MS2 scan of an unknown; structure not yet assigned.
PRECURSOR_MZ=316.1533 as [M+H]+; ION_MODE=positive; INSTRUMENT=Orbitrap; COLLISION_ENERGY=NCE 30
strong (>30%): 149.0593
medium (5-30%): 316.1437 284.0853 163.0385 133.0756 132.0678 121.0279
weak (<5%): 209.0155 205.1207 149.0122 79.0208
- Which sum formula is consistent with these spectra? C18H21NO4
- In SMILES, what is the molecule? CCOc1ccc(C(=O)NCC(O)(c2ccco2)C2CC2)cc1
